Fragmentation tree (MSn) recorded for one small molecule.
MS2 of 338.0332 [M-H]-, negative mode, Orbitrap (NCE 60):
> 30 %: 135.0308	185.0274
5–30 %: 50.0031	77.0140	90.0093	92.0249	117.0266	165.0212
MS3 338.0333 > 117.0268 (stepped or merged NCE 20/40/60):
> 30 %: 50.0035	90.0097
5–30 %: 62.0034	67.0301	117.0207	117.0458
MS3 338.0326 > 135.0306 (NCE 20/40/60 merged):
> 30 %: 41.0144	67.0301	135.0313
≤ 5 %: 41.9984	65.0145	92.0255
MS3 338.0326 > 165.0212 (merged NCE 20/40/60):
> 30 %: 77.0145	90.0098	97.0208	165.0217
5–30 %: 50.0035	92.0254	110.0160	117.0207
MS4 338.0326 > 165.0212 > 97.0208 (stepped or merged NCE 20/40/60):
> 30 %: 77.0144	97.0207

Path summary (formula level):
C13H7F3N5OS- -(C9H4FN3OS)-> C4H3F2N2-
Which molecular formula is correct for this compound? C13H8F3N5OS
Top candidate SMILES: O=C(Nc1nc(-c2ccc(F)cc2)ns1)c1ccn(C(F)F)n1
